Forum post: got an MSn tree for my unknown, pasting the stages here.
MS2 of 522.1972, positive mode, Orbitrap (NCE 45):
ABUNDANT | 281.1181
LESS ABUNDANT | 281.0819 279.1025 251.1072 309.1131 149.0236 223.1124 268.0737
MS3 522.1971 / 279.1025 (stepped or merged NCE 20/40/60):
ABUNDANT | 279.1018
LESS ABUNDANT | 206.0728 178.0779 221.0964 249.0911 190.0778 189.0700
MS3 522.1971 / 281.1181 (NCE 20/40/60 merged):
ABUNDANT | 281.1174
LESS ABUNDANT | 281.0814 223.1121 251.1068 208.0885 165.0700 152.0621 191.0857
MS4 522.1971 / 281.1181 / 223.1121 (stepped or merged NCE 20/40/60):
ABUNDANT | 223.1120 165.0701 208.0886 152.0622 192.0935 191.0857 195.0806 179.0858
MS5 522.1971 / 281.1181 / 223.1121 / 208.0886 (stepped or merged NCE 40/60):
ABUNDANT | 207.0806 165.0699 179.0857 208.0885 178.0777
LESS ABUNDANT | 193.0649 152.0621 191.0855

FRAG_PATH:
C25H32NO11+, minus C7H17NO8 gives C18H15O3+
C25H32NO11+, minus C7H15NO8 gives C18H17O3+, minus C2H2O2 gives C16H15O+, minus CH3 gives C15H12O+
Name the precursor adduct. [M+NH4]+. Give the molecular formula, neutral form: C25H28O11. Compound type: Phenylpropanoids and polyketides > 2-arylbenzofuran flavonoids. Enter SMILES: COc1cc(C(O)CCOC2OC(CO)C(O)C(O)C2O)cc2cc(-c3ccc4c(c3)OCO4)oc12.
